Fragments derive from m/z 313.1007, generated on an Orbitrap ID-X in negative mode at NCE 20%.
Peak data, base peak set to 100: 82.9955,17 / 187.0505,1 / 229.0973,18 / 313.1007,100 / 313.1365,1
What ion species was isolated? [M-H]-. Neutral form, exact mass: 314.1089. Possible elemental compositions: C15H20FO4P (-1.1 ppm), C19H19ClO2 (+2.0 ppm), C17H18N2O2S (-2.9 ppm), C9H17ClF2N6O2 (+3.2 ppm), C9H20ClFN6OS (-3.9 ppm); 27 CHNOPSFCl formulas within 5 ppm. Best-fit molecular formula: C17H18N2O2S. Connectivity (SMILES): CCCN1C(=O)CCc2cc(NC(=O)c3cccs3)ccc21.
